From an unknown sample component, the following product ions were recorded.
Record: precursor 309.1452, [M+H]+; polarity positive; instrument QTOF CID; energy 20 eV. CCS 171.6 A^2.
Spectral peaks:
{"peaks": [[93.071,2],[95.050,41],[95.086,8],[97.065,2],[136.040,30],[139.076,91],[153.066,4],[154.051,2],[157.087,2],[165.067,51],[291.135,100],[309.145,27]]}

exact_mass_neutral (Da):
308.1372
What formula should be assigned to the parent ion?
C15H21N2O5+
What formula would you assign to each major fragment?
291.135 C15H19N2O4+, 165.067 C8H9N2O2+, 139.076 C8H11O2+
Q: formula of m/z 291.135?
C15H19N2O4+
Neutral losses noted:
H2O (water) to 291.135
Formula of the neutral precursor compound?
C15H20N2O5
What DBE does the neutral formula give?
7
Substructure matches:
carboxylic acid, amide, pyridine
Elucidated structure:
Cn1cccc(C(=O)NCC(C(=O)O)C2CCOCC2)c1=O
